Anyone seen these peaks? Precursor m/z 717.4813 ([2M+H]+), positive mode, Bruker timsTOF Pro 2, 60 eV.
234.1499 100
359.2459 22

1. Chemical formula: C20H30N4O2
2. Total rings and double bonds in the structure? 8
3. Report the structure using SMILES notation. c1(CN2CC(COc3ccccc3)OC(C)(C)C2)nnc(C(C)C)n1C
